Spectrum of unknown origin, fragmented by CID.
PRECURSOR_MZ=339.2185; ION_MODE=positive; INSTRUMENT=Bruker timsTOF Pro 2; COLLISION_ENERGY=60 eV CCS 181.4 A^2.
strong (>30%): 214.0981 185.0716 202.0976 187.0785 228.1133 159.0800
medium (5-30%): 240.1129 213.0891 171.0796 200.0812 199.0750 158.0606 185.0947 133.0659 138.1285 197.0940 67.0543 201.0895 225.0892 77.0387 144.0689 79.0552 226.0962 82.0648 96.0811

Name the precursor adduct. [M+H]+. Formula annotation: C20H26N4O. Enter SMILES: COc1ccc(-c2ccnc(N3CCCC(C4CCNC4)C3)n2)cc1.
